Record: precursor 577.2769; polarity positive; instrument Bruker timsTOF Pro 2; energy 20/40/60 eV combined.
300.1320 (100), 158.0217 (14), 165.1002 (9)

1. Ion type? [2M+Na]+
2. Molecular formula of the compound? C14H19N3O3
3. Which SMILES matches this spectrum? Cc1ccc(C(=O)NC(C)CN2CCCC2=O)c(=O)[nH]1
